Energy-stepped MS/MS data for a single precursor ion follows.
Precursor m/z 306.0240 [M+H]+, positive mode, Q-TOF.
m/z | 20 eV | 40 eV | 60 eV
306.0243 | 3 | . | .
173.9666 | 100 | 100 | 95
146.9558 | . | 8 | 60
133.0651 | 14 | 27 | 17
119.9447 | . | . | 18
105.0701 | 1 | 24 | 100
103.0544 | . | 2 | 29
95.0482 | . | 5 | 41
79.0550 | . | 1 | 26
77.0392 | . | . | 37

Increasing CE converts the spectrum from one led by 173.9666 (C4H5BrN3+) to one led by 105.0701 (C8H9+).
formula	C13H12BrN3O
smiles	Brc1cncnc1NC1CCOc2ccccc21
name	5-bromo-N-(3,4-dihydro-2H-1-benzopyran-4-yl)pyrimidin-4-amine
